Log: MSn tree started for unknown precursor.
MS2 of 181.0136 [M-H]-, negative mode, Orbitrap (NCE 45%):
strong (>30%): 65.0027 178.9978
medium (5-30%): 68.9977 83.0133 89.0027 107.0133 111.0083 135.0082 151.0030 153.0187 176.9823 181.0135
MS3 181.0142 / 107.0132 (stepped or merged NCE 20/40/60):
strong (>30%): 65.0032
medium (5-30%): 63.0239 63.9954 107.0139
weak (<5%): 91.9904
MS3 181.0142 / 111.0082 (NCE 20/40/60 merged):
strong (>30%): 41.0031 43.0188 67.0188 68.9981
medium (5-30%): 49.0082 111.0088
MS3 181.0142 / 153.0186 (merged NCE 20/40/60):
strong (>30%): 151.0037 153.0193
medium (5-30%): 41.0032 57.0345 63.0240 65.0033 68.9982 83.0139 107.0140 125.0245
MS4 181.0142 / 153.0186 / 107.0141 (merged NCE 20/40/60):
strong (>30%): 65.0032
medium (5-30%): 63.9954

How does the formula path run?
C8H5O5-, minus C2H2O3 gives C6H3O2-
C8H5O5-, minus CO gives C7H5O4-, minus CH2O2 gives C6H3O2-
Molecular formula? C8H6O5. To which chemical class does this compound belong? Benzenoids > Phenols. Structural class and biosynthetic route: Polyketides > Phloroglucinols > Acyl phloroglucinols. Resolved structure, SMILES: O=Cc1c(O)cc(O)c(C=O)c1O. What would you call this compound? 2,4,6-Trihydroxyisophthalaldehyde. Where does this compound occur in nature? Eucalyptus globulus, Bruguiera sexangula, Bruguiera exaristata.
